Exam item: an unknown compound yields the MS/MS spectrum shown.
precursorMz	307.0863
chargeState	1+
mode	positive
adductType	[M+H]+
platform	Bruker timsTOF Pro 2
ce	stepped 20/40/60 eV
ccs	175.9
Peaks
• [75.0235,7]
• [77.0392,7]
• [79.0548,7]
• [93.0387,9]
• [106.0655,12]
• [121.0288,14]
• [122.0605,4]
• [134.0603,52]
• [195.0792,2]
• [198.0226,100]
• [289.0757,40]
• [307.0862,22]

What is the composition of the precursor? C13H15N4O3S+. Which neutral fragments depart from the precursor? H2O (water) to 289.0757. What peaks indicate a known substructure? 77.0392 = phenyl. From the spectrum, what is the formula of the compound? C13H14N4O3S. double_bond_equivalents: 9. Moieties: amide, sulfonamide, benzene ring, pyrimidine. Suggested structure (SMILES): c1cnc(CNC(=O)c2ccc(S(=O)(=O)NC)cc2)nc1.
